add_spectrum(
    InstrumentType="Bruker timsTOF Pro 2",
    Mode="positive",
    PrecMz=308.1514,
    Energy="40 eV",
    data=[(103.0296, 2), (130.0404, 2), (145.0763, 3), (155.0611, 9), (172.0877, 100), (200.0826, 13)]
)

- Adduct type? [M+H]+
- Which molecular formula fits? C17H17N5O
- Main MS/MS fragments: 200.0826 C11H10N3O+, 172.0877 C10H10N3+, 155.0611 C10H7N2+
- Output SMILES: Cc1cccc(NC(=O)C2CCCN2c2ncccc2C#N)n1
